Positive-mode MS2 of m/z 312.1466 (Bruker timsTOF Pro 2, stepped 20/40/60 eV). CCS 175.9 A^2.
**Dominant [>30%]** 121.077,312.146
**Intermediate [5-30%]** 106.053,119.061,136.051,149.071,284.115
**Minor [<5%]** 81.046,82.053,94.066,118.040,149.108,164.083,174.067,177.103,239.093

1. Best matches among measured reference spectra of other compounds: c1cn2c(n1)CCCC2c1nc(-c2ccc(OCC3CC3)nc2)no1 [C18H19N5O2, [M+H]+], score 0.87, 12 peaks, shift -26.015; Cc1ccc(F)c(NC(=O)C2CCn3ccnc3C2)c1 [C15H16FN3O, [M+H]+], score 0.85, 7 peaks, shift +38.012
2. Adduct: [M+H]+
3. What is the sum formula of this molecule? C16H17N5O2
4. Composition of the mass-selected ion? C16H18N5O2+
5. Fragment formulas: 136.051 C6H6N3O+; 121.077 C7H9N2+; 106.053 C6H6N2+
6. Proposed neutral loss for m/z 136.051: C10H12N2O
7. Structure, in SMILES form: CCOc1ncccc1-c1noc(C2CCCc3nccn32)n1
8. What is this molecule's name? 2-ethoxy-3-(5-{5H,6H,7H,8H-imidazo[1,2-a]pyridin-5-yl}-1,2,4-oxadiazol-3-yl)pyridine
